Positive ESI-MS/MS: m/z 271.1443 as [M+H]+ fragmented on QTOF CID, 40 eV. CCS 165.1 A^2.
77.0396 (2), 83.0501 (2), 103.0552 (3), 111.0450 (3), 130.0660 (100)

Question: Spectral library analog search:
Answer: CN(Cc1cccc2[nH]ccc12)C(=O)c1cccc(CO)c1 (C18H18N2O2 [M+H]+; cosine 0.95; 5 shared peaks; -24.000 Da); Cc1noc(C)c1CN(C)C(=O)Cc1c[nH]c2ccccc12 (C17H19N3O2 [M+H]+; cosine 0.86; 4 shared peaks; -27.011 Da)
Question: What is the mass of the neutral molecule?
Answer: 270.1368
Question: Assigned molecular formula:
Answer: C16H18N2O2
Question: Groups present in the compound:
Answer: amide, benzene ring, indole
Question: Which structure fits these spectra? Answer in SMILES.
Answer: CN(Cc1ccc2cc[nH]c2c1)C(=O)C1C2COCC21
Question: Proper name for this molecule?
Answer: (1R,5S,6R)-N-[(1H-indol-6-yl)methyl]-N-methyl-3-oxabicyclo[3.1.0]hexane-6-carboxamide
